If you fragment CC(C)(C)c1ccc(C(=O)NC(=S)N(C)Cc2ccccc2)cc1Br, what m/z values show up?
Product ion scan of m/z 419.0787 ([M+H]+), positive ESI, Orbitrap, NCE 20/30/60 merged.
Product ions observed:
**major** 91.054
**moderate** 164.053, 239.007, 419.080
**minor** 65.038, 223.983
